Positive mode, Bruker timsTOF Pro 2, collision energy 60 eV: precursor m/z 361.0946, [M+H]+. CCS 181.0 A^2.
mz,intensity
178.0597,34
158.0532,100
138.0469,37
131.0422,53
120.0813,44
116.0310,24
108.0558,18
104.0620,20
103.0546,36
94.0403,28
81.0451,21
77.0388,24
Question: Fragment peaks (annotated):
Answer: 178.0597 C6H7F3N3+, 108.0558 C5H6N3+, 103.0546 C8H7+, 81.0451 C4H5N2+, 77.0388 C6H5+
Question: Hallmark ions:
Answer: 77.0388 = phenyl
Question: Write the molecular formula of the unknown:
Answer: C14H15F3N4O2S
Question: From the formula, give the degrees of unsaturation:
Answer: 8
Question: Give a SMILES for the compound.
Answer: CC(c1ccc(S(N)(=O)=O)cc1)N(C)c1nccc(C(F)(F)F)n1
Question: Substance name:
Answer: 4-(1-{methyl[4-(trifluoromethyl)pyrimidin-2-yl]amino}ethyl)benzene-1-sulfonamide
